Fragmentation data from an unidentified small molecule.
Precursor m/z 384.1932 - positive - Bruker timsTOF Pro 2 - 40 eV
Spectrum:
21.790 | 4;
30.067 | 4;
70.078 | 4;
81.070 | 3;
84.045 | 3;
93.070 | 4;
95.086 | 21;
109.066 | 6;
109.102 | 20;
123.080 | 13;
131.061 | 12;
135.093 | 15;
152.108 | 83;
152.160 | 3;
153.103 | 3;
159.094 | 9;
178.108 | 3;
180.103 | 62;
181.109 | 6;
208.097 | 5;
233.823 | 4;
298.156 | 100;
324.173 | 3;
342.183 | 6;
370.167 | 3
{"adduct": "[M+H]+", "formula": "C21H25N3O4", "smiles": "CC1CC(=O)Nc2ccccc2N1C(=O)CN1C(=O)CC2(CCCCC2)C1=O", "name": "2-[2-(2-methyl-4-oxo-2,3,4,5-tetrahydro-1H-1,5-benzodiazepin-1-yl)-2-oxoethyl]-2-azaspiro[4.5]decane-1,3-dione"}
